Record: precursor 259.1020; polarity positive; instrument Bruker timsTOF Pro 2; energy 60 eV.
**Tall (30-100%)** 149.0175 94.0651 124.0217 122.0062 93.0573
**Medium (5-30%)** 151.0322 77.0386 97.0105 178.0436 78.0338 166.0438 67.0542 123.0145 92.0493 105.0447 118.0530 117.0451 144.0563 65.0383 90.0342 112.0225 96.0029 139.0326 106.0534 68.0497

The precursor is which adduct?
[M+H]+
What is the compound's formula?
C13H14N4S
Canonical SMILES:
Cc1cc2c(NCCc3ccc[nH]3)ncnc2s1
